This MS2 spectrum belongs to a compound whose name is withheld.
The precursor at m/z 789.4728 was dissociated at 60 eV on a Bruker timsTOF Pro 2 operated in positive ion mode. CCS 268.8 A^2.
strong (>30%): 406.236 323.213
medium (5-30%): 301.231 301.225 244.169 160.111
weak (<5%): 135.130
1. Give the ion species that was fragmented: [2M+Na]+
2. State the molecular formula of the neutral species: C20H29N7O
3. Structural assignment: CC1(C(=O)NCC23CCCC2CN(c2ccc4nnnn4n2)C3)CCCCC1
